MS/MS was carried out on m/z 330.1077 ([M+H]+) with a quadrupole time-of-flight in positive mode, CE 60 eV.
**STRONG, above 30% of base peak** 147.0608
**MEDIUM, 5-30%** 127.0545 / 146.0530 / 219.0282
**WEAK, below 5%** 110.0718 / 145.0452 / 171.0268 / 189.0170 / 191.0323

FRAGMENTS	219.0282 C12H8FOS+
FORMULA	C17H16FN3OS
RDBE	11
GROUPS	amide, benzene ring, thiophene, pyrazole, aryl fluoride
SMILES	Cc1cc(C(=O)N(C)c2cnn(C)c2)sc1-c1ccc(F)cc1
